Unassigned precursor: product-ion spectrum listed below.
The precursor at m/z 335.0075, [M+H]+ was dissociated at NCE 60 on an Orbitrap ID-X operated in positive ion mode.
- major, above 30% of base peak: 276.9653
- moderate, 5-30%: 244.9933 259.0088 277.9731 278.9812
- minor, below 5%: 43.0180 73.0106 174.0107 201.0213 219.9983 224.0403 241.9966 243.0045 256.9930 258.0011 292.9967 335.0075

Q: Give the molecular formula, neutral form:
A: C15H11ClN2OS2
Q: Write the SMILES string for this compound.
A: CC(=O)CSc1ncnc2scc(-c3ccc(Cl)cc3)c12
